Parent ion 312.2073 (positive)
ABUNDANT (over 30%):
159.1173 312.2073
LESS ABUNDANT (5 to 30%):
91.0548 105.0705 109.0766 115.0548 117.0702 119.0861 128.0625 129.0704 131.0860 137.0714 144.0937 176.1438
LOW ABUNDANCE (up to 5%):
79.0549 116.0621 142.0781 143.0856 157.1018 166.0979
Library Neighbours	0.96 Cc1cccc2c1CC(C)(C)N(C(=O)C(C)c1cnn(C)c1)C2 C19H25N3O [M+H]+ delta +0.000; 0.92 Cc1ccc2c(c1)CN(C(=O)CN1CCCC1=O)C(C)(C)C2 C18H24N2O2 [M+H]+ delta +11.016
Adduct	[M+H]+
Neutral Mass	311.1998
Candidate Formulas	C19H25N3O (+0.8 ppm), C16H26FN3O2 (-2.8 ppm), C16H29N3OS (-10.0 ppm); 16 CHNOPSFCl formulas within 10 ppm
Formula	C19H25N3O
Diagnostic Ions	91.0548 = benzyl/tropylium
Smiles	Cc1ccc2c(c1)CN(C(=O)C(C)c1cnn(C)c1)C(C)(C)C2
Instrument	Bruker timsTOF Pro 2
Collision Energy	20/40/60 eV combined
Ccs	178.4
